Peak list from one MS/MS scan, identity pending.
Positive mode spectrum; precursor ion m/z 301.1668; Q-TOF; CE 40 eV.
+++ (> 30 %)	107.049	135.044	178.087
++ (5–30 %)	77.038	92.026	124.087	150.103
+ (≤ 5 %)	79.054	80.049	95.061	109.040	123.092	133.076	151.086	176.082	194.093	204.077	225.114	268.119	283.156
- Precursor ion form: [M+H]+
- Write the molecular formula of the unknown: C16H20N4O2
- Does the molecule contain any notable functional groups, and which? amide, methoxy, aniline nitrogen, benzene ring
- Connectivity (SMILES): COc1cccc(C(=O)NCCNc2nc(C)cnc2C)c1
